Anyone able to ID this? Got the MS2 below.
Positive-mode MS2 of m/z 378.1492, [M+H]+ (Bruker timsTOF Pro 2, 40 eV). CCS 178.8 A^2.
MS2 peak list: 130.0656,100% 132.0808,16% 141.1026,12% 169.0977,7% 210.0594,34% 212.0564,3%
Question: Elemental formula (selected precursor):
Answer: C18H24N3O4S+
Question: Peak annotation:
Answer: 210.0594 C10H12NO2S+; 169.0977 C8H13N2O2+; 141.1026 C7H13N2O+; 132.0808 C9H10N+; 130.0656 C9H8N+
Question: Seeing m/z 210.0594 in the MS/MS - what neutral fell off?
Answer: C8H12N2O2
Question: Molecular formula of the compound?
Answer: C18H23N3O4S
Question: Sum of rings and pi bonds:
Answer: 9
Question: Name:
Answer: 2-(2-methanesulfonyl-1,2,3,4-tetrahydroisoquinoline-3-carbonyl)-octahydropyrrolo[1,2-a]pyrazin-6-one
Question: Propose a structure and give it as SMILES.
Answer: CS(=O)(=O)N1Cc2ccccc2CC1C(=O)N1CCN2C(=O)CCC2C1
